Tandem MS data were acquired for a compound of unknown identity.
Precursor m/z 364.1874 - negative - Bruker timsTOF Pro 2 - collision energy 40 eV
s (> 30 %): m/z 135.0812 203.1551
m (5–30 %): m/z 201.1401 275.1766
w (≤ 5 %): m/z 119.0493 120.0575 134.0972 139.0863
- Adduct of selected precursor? [M+HCOO]-
- Suggest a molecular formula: C17H25N3O3
- Compound: 3-{2-[3-(propan-2-yl)phenoxy]propanamido}pyrrolidine-1-carboxamide
- What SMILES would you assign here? c1c(OC(C)C(=O)NC2CCN(C(N)=O)C2)cccc1C(C)C
